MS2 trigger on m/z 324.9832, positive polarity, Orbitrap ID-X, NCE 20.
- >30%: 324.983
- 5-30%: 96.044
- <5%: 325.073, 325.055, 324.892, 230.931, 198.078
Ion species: [M+H]+
What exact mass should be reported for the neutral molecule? 323.9760
Molecular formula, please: C12H9IN2O
How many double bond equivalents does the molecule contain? 9
Please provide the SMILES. O=C(Nc1cccnc1)c1cccc(I)c1
Compound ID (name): 3-iodo-N-(pyridin-3-yl)benzamide
